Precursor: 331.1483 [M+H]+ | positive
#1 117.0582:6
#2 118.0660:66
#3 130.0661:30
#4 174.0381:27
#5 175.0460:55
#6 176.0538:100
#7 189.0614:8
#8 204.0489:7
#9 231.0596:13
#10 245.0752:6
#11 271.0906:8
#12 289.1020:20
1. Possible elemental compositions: C13H17F3N6O (-1.7 ppm), C18H22N2O2S (+2.5 ppm), C20H20F2O2 (-6.4 ppm); 60 CHNOPSFCl formulas within 10 ppm
2. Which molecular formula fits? C18H22N2O2S
3. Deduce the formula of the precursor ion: C18H23N2O2S+
4. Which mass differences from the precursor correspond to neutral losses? C3H6 (propene) to 289.1020
5. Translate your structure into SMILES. Cc1cnccc1-c1ccc(C(=O)N2CCC(OC(C)C)C2)s1
6. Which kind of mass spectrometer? Bruker timsTOF Pro 2
7. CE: 60 eV
8. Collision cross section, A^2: 190.7
